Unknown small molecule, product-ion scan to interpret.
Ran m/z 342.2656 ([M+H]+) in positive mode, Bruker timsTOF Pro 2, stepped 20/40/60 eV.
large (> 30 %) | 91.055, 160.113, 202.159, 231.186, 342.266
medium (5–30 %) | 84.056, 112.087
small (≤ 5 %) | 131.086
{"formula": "C20H31N5", "smiles": "CCn1c(C)nnc1CNC1C(C)CN(Cc2ccccc2)CC1C"}
